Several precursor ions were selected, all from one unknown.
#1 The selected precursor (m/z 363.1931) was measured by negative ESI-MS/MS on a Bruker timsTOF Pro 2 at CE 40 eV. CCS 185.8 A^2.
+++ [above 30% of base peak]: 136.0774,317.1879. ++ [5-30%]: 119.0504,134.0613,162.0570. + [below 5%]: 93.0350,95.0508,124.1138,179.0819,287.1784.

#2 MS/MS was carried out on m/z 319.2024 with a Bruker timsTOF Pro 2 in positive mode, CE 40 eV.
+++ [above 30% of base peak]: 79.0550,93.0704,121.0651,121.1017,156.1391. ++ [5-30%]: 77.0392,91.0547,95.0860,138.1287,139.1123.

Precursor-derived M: 318.1949 from 363.1931 as [M+HCOO]-; 318.1951 from 319.2024 as [M+H]+.
{"formula": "C18H26N2O3", "fragments": "from the [M+H]+ precursor, 156.1391 C9H18NO+; 121.1017 C9H13+; 121.0651 C8H9O+; 93.0704 C7H9+; 79.0550 C6H7+", "smiles": "C1CCCCC12OCCC2NC(=O)NC(C)c1cccc(O)c1"}
